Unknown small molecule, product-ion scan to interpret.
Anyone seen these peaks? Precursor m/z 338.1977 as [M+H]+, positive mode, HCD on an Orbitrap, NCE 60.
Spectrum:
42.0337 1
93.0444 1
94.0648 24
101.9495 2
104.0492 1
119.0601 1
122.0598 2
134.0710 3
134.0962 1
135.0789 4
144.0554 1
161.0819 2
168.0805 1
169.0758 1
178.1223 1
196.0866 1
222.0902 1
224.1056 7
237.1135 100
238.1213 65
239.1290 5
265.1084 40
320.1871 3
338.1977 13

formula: C19H23N5O
smiles: c1cccc(-c2nc3nc(C)c(CC(=O)NCCCC)c(C)n3n2)c1
name: N-BUTYL-2-{5,7-DIMETHYL-2-PHENYL-[1,2,4]TRIAZOLO[1,5-A]PYRIMIDIN-6-YL}ACETAMIDE
